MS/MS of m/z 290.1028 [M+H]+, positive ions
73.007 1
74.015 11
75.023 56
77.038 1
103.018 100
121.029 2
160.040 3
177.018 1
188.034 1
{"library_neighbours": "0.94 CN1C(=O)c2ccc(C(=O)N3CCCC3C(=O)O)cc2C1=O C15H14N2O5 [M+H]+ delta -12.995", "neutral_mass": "289.0950", "candidate_formulas": "C8H15N7O3S (-0.6 ppm), C15H15NO5 (+1.7 ppm), C8H12F5N5O (-2.3 ppm); 33 CHNOPSFCl formulas within 10 ppm", "formula": "C15H15NO5", "fragments": "103.018 C7H3O+, 75.023 C6H3+, 74.015 C6H2+", "groups": "ester, imide, benzene ring", "smiles": "CN1C(=O)c2ccc(C(=O)OCC3(C)COC3)cc2C1=O", "instrument": "Bruker timsTOF Pro 2", "collision_energy": "60 eV", "ccs": "167.0"}
